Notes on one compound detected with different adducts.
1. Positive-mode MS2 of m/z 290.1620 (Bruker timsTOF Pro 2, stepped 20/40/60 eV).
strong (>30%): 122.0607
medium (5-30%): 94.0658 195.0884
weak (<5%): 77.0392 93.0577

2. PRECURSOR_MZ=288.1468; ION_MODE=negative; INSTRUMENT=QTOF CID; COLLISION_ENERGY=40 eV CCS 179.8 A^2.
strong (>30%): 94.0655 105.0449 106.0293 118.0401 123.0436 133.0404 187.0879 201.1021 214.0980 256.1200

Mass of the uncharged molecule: 289.1547 from 290.1620 as [M+H]+; 289.1541 from 288.1468 as [M-H]-.
- Which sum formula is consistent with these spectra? C14H19N5O2
- For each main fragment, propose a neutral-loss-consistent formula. from the [M+H]+ precursor, 195.0884 C8H11N4O2+; 122.0607 C7H8NO+; 94.0658 C6H8N+
- Propose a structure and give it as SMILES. COC1CN(C(=O)c2c(C)ccn2C)CC1c1c[nH]nn1
